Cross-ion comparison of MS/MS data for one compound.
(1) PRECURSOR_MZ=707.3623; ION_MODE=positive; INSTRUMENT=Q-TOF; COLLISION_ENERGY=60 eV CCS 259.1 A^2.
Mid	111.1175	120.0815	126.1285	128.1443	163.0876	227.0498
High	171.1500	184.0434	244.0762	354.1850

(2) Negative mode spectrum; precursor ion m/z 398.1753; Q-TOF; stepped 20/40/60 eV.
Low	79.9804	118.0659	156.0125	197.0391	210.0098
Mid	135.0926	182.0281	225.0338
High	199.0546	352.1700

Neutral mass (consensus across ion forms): 353.1775 from 707.3623 as [2M+H]+; 353.1771 from 398.1753 as [M+HCOO]-
Formula: C17H27N3O3S
Fragments: from the [2M+H]+ precursor, 184.0434 C8H10NO2S+; 171.1500 C9H19N2O+; 163.0876 C9H11N2O+; 120.0815 C8H10N+; 111.1175 C8H15+
Smiles: CC(NC(=O)NC1CCCCCCC1)c1cccc(S(N)(=O)=O)c1
